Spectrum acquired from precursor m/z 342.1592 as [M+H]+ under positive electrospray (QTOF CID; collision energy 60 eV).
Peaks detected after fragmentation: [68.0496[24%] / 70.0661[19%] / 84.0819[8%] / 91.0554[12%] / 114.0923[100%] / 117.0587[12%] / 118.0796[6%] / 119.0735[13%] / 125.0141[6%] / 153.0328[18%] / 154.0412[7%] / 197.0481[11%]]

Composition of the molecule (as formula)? C16H24ClN3O3
Canonical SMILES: CC(CO)NC(=O)c1ccc(NCCN2CCOCC2)c(Cl)c1
Known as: 3-chloro-N-(1-hydroxypropan-2-yl)-4-{[2-(morpholin-4-yl)ethyl]amino}benzamide
